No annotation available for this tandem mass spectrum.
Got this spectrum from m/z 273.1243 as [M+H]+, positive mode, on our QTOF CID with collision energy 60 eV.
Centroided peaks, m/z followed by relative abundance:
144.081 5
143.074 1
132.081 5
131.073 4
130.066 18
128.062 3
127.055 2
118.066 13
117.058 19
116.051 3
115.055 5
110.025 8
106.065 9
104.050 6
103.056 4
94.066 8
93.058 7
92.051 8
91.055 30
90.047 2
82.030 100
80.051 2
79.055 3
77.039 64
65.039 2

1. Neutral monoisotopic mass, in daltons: 272.1161
2. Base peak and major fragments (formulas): 117.058 C8H7N+; 82.030 C4H4NO+; 77.039 C6H5+
3. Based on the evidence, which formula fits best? C15H16N2O3
4. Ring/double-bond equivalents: 9
5. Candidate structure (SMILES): Cc1cc(C(=O)N(c2ccccc2)C2CCOC2)on1
